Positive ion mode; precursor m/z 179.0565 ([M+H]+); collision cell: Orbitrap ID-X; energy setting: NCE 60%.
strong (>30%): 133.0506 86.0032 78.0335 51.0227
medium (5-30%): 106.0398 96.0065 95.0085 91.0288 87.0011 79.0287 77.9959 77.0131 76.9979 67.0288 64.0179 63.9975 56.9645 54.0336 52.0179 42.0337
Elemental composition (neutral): C7H6N4O2
Predicted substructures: carboxylic acid; pyrazole; pyrimidine
Give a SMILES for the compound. Cn1ncc2c(C(=O)O)ncnc21
Which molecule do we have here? 1-METHYL-1H-PYRAZOLO[3,4-D]PYRIMIDINE-4-CARBOXYLIC ACID
